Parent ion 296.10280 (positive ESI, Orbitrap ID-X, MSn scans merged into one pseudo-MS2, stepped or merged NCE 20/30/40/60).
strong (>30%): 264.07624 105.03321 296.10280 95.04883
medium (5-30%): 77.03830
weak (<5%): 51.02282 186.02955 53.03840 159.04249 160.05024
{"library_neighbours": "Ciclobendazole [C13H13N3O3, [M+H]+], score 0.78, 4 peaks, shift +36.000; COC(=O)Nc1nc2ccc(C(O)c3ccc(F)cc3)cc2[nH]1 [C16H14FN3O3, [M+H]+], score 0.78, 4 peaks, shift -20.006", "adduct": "[M+H]+", "neutral_mass": "295.0957", "candidate_formulas": "C14H15F2N3S (+0.2 ppm), C16H13N3O3 (-0.6 ppm), C9H13N9OS (-2.9 ppm), C9H10FN9O2 (+4.7 ppm); 19 CHNOPSFCl formulas within 5 ppm", "formula": "C16H13N3O3", "diagnostic_ions": "105.03321 = benzoyl, 77.03830 = phenyl", "class": "Benzenoids > Benzene and substituted derivatives > Benzophenones", "smiles": "COC(=O)Nc1nc2ccc(C(=O)c3ccccc3)cc2[nH]1", "name": "mebendazole"}
